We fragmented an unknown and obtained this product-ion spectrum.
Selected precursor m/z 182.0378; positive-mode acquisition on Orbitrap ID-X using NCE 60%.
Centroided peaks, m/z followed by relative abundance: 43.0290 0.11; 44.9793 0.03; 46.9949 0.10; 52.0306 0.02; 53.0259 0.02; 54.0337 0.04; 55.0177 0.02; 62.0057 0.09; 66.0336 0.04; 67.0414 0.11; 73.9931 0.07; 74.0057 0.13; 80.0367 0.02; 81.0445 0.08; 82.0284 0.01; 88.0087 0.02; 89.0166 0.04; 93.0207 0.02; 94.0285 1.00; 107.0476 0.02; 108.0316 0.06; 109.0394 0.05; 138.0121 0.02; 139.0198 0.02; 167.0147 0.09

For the [M+H]+ case the neutral comes to 182.0378 - 1.0073 = 181.0305 Da.
Within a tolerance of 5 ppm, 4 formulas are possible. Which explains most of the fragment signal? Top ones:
C6H9ClFNO2 -0.3 ppm, 15%
C5H9FNO3P +0.6 ppm, 16%
C7H7N3OS -2.5 ppm, 100%
C4H5F2N3O3 +3.5 ppm, 22%
C4H5F2N3O3 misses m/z 46.9949; C7H7N3OS gets it as CH3S+.
Most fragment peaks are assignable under C7H7N3OS, so it is kept (-2.5 ppm, RDBE 6).
Interpretation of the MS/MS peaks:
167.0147 C6H5N3OS+, loss of a methyl radical (CH3)
46.9949 CH3S+, loss of C6H5N3O
44.9793 CHS+, loss of C6H7N3O
Cleavage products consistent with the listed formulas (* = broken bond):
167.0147 *Sc1n[nH]c(-c2ccco2)n1
The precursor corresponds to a C7H7N3OS species with structure CSc1n[nH]c(-c2ccco2)n1.
